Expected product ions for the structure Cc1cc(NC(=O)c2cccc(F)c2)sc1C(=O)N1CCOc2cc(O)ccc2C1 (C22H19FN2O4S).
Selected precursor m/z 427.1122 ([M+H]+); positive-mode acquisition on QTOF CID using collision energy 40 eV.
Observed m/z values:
major: 123.0247 [C7H4FO+] / 262.0340 [C13H9FNO2S+]. minor: 95.0298 [C6H4F+] / 141.0009.
Collision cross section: 205.7
